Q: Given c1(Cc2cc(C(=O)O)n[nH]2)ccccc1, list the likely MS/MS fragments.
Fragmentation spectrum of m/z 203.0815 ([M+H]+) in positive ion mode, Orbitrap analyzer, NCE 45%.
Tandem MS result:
strong (>30%): 79.017
medium (5-30%): 203.081 [C11H11N2O2+] 53.002 51.023
weak (<5%): 125.034 [C5H5N2O2+] 185.071 [C11H9N2O+]
